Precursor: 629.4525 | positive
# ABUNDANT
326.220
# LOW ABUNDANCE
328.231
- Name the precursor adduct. [2M+Na]+
- Monoisotopic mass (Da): 303.2311
- Empirical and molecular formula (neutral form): C18H29N3O
- Peak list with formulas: 326.220 C18H29N3NaO+
- Instrument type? Bruker timsTOF Pro 2
- CE: 20 eV
- Collision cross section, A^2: 244.0
